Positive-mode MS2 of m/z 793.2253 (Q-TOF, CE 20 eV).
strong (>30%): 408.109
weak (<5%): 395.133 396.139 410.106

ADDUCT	[2M+Na]+
NEUTRAL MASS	385.1193
FORMULA	C20H20ClN3O3
FRAGMENTS	408.109 C20H20ClN3NaO3+
